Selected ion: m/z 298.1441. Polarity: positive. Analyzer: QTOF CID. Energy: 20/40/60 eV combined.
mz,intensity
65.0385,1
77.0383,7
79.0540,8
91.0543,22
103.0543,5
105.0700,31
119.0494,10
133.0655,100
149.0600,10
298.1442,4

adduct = [M+H]+
formula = C18H19NO3
smiles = Cc1ccc(C(=O)NCCc2ccc3c(c2)OCO3)cc1C
